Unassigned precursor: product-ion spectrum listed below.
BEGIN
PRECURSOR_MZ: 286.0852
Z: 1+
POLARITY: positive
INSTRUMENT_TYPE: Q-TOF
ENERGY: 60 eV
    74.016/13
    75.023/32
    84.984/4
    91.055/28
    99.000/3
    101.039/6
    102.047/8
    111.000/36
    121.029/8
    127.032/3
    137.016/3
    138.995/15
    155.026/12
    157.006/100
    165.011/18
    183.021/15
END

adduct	[M+H]+
formula	C13H16ClNO4
smiles	CN(CCC(=O)O)Cc1cc(Cl)c2c(c1)OCCO2
